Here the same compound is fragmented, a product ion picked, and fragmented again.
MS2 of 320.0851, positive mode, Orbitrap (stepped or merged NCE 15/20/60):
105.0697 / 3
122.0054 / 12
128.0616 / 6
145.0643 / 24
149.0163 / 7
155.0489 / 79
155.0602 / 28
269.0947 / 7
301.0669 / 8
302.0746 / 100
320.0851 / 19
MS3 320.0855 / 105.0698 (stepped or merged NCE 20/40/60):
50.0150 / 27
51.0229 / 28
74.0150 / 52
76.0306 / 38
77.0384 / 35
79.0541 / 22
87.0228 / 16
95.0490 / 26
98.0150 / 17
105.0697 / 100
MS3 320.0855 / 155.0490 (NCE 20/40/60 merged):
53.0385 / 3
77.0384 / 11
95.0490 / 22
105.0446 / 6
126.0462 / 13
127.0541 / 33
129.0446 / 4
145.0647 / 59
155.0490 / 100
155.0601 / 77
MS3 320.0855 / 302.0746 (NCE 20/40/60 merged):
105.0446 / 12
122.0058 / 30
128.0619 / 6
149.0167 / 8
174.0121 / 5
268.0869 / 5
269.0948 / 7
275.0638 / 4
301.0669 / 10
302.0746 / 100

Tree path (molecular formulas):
C18H14N3OS+, minus C7H7N3S gives C11H7O+
C18H14N3OS+, minus H2O gives C18H12N3S+
Which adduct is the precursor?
[M+H]+
Based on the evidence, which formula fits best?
C18H13N3OS
2D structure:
Cc1ccc2nsnc2c1NC(=O)c1cccc2ccccc12
